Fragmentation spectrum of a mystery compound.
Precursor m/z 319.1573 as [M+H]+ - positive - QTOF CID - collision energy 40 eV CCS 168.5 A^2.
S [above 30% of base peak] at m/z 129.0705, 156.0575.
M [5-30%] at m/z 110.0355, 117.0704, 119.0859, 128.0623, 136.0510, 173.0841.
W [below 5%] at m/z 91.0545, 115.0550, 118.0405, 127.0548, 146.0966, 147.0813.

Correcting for [M+H]+, the parent compound comes out at 319.1573 - 1.0073 = 318.1500 Da.
Formula: C16H19FN4O2, +2.6 ppm, RDBE 9 (one of 36 candidates at 10 ppm).
Annotated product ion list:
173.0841 C6H10FN4O+, loss of C10H10O
156.0575 C6H7FN3O+, loss of C10H13NO
136.0510 C6H6N3O+, loss of C10H14FNO
128.0623 C5H7FN3+, loss of C11H13NO2
119.0859 C9H11+, loss of C7H9FN4O2
117.0704 C9H9+, loss of C7H11FN4O2
Substructures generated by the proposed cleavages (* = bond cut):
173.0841 *NC(=O)Nc1ccn(CCF)n1
156.0575 *C(=O)Nc1ccn(CCF)n1
136.0510 *CCn1ccc(NC(*)=O)n1
128.0623 *Nc1ccn(CCF)n1
Conclusion: rac-3-[1-(2-fluoroethyl)-1H-pyrazol-3-yl]-1-[(1R,2S)-2-hydroxy-1,2,3,4-tetrahydronaphthalen-1-yl]urea, C16H19FN4O2, O=C(Nc1ccn(CCF)n1)NC1c2ccccc2CCC1O.
